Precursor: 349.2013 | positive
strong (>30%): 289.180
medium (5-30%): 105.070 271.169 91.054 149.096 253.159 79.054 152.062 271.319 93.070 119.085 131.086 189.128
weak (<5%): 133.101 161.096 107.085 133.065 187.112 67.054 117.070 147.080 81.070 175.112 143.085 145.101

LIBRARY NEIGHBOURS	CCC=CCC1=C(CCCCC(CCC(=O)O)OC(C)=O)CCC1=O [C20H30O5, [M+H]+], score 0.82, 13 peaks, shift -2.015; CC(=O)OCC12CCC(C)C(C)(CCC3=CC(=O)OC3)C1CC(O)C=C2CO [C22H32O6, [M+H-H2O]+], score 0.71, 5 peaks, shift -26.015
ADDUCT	[M+H]+
CANDIDATE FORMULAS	C20H28O5 (+1.0 ppm), C15H29ClN4O3 (+3.5 ppm), C15H29ClF4N2 (-4.4 ppm); 18 CHNOPSFCl formulas within 5 ppm
FORMULA	C20H28O5
FRAGMENTS	289.180 C18H25O3+; 271.169 C18H23O2+; 149.096 C10H13O+; 105.070 C8H9+; 91.054 C7H7+
CLASS	Eicosanoids
GROUPS	ester, lactone, ketone
NAME	2(3H)-Furanone, 5-[4-[1-(acetyloxy)-4-oxo-5-[(2Z)-2-penten-1-yl]-2-cyclopenten-1-yl]butyl]dihydro-
SMILES	CCC=CCC1C(=O)C=CC1(CCCCC1CCC(=O)O1)OC(C)=O
INSTRUMENT	Orbitrap ID-X, MSn scans merged into one pseudo-MS2
COLLISION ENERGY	NCE 15/20/40/60 merged
